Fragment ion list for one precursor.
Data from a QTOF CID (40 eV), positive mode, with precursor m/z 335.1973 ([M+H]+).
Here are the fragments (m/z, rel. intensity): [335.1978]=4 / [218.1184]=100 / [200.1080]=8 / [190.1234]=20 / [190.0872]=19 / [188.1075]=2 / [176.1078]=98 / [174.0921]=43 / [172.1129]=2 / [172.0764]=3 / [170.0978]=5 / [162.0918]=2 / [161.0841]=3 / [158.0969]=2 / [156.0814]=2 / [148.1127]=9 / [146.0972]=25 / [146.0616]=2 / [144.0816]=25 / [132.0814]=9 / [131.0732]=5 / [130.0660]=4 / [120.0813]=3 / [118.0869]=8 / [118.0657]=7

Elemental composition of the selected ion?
C18H27N2O4+
Formula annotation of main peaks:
218.1184 C13H16NO2+, 176.1078 C11H14NO+, 174.0921 C11H12NO+, 146.0972 C10H12N+, 144.0816 C10H10N+
Looking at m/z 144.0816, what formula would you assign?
C10H10N+
Identify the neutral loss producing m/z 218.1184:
C5H11NO2
What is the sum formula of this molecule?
C18H26N2O4
Present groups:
amide, alcohol, aniline nitrogen, benzene ring, morpholine
Please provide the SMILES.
C1CN(C(=O)CCc2ccccc2N2CCOCC2)CC(CO)O1
